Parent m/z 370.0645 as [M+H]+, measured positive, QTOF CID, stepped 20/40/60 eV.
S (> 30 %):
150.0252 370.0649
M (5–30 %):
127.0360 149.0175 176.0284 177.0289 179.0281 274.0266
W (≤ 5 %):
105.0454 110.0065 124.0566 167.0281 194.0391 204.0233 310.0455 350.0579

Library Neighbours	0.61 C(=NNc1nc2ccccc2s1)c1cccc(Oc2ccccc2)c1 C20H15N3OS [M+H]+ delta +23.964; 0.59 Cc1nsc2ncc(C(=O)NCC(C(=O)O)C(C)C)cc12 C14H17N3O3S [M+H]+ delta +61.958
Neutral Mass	369.0559
Candidate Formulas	C16H11F4N3OS (+3.6 ppm), C9H12F5N3O7 (-6.3 ppm), C16H8F5N3O2 (+9.6 ppm); 149 CHNOPSFCl formulas within 10 ppm
Formula	C16H11F4N3OS
Groups	amide, benzene ring, pyridine, trifluoromethyl, aryl fluoride
Smiles	Cc1nsc2ncc(C(=O)NC(c3ccc(F)cc3)C(F)(F)F)cc12
Name	3-methyl-N-[2,2,2-trifluoro-1-(4-fluorophenyl)ethyl]-[1,2]thiazolo[5,4-b]pyridine-5-carboxamide
